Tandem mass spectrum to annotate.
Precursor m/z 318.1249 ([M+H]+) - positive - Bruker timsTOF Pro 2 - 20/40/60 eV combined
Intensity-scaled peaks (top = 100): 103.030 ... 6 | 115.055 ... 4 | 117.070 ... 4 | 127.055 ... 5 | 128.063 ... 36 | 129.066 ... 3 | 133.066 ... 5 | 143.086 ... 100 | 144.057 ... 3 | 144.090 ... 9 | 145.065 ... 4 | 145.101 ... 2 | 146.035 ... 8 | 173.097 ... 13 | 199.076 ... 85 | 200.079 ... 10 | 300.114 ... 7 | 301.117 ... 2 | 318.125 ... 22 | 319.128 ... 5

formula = C19H15N3O2
smiles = CCc1ccc(-c2ccc(C(=O)Nc3ccc(C#N)cn3)o2)cc1
